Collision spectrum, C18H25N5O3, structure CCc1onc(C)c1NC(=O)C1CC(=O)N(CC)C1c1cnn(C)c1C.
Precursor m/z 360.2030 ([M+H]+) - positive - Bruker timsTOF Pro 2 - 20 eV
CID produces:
135.0921 (2) <C8H11N2+>
163.0874 (3) <C9H11N2O+>
167.0826 (7) <C8H11N2O2+>
190.0981 (6) <C10H12N3O+>
205.0985 (2) <C11H13N2O2+>
206.1294 (17) <C11H16N3O+>
208.1455 (7) <C11H18N3O+>
223.1089 (12) <C11H15N2O3+>
234.1246 (100) <C12H16N3O2+>
246.1246 (3) <C13H16N3O2+>
264.1351 (12) <C13H18N3O3+>
315.1464 (15) <C16H19N4O3+>
360.2041 (3) <C18H26N5O3+>
CCS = 185.2
